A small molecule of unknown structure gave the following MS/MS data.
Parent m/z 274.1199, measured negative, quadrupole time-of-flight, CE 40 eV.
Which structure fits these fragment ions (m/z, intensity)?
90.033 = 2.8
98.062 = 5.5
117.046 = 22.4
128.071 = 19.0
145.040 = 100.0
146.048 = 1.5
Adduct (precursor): [M-H]-
Formula: C14H17N3O3
Anyone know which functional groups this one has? amide, benzene ring, imidazole
Annotated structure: CC1OCCC1C(=O)NCc1ccc2[nH]c(=O)[nH]c2c1
